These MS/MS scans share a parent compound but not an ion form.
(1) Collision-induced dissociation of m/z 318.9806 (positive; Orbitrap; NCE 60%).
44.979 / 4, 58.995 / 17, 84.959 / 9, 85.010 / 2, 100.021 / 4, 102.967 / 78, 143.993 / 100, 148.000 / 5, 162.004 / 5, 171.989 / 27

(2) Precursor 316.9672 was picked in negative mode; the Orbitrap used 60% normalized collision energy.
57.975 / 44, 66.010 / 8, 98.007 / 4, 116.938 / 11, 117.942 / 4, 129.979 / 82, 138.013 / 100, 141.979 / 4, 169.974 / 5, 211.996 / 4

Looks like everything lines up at 317.9733 from 318.9806 as [M+H]+; 317.9745 from 316.9672 as [M-H]- neutral.
Formula	C9H10N4OS4
Fragments	from the [M+H]+ precursor, 171.989 C6H6NOS2+, 148.000 C3H6N3S2+, 143.993 C5H6NS2+, 100.021 C4H6NS+, 58.995 C2H3S+
Smiles	CSc1nnc(NC(=O)CSc2nc(C)cs2)s1
